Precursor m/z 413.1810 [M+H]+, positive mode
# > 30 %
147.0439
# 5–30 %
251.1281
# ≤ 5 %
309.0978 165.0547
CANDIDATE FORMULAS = C20H28O9 (+0.9 ppm), C14H29N4O8P (+3.5 ppm), C16H27F3N4O3S (-4.5 ppm), C18H34Cl2N2O2S (+4.7 ppm); 68 CHNOPSFCl formulas within 5 ppm
FORMULA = C20H28O9
FRAGMENTS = 251.1281 C14H19O4+; 147.0439 C9H7O2+
CLASS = Fatty acyl glycosides
SMILES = CC(CC(C)OC1OC(CO)C(O)C(O)C1O)OC(=O)C=Cc1ccc(O)cc1
INSTRUMENT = Orbitrap ID-X
COLLISION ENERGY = NCE 15
